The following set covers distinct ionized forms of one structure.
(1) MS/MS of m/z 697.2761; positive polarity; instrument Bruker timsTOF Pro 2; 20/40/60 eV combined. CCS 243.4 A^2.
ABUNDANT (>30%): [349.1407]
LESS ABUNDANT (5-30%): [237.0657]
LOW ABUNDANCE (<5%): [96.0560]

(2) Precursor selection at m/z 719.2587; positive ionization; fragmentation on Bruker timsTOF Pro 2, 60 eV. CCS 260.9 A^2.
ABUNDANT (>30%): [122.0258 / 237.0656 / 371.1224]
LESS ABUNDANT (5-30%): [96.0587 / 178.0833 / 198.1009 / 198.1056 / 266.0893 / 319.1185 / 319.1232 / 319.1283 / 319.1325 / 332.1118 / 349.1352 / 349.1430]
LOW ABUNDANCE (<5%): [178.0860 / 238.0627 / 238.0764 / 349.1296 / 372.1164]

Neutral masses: 348.1344 from 697.2761 as [2M+H]+; 348.1347 from 719.2587 as [2M+Na]+.
Molecular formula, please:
C18H16N6O2
Product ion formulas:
from the [2M+Na]+ precursor, 237.0656 C14H9N2O2+
Which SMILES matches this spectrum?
Cn1cnnc1CNC(=O)c1cc(-c2ccco2)nn1-c1ccccc1
